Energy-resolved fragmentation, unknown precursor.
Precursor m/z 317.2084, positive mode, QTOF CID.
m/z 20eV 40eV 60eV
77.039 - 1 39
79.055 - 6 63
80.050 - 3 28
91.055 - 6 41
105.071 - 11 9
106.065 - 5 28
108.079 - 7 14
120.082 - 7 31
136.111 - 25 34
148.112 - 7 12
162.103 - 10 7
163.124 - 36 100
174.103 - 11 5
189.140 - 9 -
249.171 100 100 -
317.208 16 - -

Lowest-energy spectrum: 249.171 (C13H21N4O+) on top. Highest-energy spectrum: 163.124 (C10H15N2+) on top.
Which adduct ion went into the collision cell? [M+H]+
So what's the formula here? C16H24N6O
2D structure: COCc1n[nH]c(C2CN(CCn3ccnc3)CC2C2CC2)n1
